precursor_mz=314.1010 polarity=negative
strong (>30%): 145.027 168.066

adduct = [M-H]-
neutral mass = 315.1082
formula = C15H16F3NO3
fragments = 168.066 C8H10NO3-; 145.027 C7H4F3-
smiles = O=C(NC1CCC(C(=O)O)CC1)c1ccccc1C(F)(F)F
instrument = Bruker timsTOF Pro 2
collision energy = 40 eV
ccs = 186.4
